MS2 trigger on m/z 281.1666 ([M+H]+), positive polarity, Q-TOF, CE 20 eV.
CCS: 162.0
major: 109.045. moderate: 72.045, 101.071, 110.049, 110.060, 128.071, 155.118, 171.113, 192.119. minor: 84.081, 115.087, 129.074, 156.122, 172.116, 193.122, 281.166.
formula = C15H21FN2O2
name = 4-[(4-fluorophenyl)methoxy]-N,N-dimethylpiperidine-1-carboxamide
smiles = CN(C)C(=O)N1CCC(OCc2ccc(F)cc2)CC1
